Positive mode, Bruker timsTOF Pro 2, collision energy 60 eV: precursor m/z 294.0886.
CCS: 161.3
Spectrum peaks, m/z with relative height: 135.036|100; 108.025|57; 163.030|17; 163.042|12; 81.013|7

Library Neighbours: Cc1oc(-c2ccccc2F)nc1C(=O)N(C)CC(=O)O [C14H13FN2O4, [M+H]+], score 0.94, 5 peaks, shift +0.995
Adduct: [M+H]+
Candidate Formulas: C13H12FN3O4 (+0.5 ppm), C9H11N9OS (+2.0 ppm), C10H12N7O2P (+7.9 ppm), C13H12F5NO (-8.8 ppm); 43 CHNOPSFCl formulas within 10 ppm
Formula: C13H12FN3O4
Fragments: 163.030 C8H4FN2O+, 135.036 C7H4FN2+
Smiles: O=C(O)C1CN(C(=O)c2cc(F)cc3[nH]cnc23)CCO1
